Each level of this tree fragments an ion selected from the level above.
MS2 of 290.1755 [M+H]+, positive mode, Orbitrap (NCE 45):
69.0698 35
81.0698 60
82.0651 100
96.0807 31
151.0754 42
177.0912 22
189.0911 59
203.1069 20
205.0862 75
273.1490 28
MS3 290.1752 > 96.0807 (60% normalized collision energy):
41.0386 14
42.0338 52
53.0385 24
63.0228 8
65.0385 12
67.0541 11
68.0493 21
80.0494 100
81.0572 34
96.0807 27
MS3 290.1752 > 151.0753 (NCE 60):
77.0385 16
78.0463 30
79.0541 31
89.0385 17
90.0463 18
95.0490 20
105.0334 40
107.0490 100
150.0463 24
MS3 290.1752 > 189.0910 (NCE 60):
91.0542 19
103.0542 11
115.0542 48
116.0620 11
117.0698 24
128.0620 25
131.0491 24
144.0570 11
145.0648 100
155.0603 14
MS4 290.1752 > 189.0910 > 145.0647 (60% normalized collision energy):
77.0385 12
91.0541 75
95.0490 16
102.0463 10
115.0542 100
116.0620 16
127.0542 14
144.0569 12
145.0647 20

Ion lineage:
C17H24NO3+ -(C11H14O3)-> C6H10N+
C17H24NO3+ -(C8H13NO)-> C9H11O2+
C17H24NO3+ -(C5H11NO)-> C12H13O2+ -(C2H4O)-> C10H9O+
Q: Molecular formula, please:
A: C17H23NO3
Q: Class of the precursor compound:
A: Indanes / Indanones
Q: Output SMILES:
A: C1(CC2Cc3cc(OC)c(OC)cc3C2=O)CCNCC1
